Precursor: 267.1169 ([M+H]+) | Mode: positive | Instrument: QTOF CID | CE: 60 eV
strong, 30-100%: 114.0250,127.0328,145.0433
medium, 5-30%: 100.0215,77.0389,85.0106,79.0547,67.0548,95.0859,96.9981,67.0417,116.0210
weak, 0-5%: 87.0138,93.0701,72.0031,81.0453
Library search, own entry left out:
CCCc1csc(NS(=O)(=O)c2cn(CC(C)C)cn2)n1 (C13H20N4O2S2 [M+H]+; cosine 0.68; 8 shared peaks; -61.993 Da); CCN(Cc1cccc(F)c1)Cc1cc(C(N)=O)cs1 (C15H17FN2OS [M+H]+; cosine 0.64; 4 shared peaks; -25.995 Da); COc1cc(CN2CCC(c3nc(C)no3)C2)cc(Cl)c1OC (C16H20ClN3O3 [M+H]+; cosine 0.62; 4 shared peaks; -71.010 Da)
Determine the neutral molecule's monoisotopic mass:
266.1089
Which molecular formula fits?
C13H18N2O2S
Precursor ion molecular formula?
C13H19N2O2S+
Any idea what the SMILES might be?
O=C(Nc1ncc(CCO)s1)C1CC12CCCC2
